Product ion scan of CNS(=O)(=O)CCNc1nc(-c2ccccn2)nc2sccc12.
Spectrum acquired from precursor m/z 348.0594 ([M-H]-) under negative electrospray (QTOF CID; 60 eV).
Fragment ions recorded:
BIG PEAKS [over 30%] | 63.963 64.970 92.989 93.997 227.039
MID-SIZE PEAKS [5 to 30%] | 78.987 95.992 108.012 123.001
SMALL PEAKS [up to 5%] | 121.995 226.044
CCS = 179.6
